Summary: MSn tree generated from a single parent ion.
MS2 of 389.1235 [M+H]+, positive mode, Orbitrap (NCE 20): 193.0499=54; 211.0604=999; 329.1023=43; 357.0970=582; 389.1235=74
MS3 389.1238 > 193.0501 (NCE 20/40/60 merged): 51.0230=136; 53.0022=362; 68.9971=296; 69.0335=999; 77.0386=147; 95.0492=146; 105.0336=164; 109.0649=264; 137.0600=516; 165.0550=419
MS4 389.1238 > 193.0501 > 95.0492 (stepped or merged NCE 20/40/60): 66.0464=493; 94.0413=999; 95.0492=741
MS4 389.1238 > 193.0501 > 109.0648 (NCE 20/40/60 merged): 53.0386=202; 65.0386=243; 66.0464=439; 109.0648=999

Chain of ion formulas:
C20H21O8+ -(C10H12O4)-> C10H9O4+ -(C3O3)-> C7H9O+
Formula	C20H20O8
Name	3-O-methylfunicone
Smiles	CC=Cc1occ(C(=O)c2c(OC)cc(OC)cc2C(=O)OC)c(=O)c1OC
Main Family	Trichocomaceae
